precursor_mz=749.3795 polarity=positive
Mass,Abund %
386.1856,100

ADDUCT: [2M+Na]+
NEUTRAL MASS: 363.1947
FORMULA: C22H25N3O2
INSTRUMENT: Bruker timsTOF Pro 2
COLLISION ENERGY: stepped 20/40/60 eV
CCS: 267.5
